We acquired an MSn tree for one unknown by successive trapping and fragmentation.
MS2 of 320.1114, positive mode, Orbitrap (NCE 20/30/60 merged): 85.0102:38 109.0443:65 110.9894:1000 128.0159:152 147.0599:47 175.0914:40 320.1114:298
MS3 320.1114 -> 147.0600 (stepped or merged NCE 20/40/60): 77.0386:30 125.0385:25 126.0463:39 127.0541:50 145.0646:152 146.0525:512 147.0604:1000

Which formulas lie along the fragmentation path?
C17H19FNO2S+ -(C7H11NO2S)-> C10H8F+
1. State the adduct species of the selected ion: [M+H]+
2. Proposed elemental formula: C17H18FNO2S
3. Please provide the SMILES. O=C(NCC1(c2ccc(F)cc2)CCOCC1)c1ccsc1
